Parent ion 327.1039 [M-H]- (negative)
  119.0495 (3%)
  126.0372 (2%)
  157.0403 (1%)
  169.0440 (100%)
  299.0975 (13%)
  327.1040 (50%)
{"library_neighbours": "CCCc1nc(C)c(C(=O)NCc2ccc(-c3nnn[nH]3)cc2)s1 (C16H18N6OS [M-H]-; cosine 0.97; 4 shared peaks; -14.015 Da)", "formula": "C15H16N6OS", "fragments": "169.0440 C7H9N2OS-, 119.0495 C8H7O-", "smiles": "CCCc1ncc(C(=O)NCc2ccc(-c3nnn[nH]3)cc2)s1", "instrument": "Bruker timsTOF Pro 2", "collision_energy": "stepped 20/40/60 eV", "ccs": "194.3"}
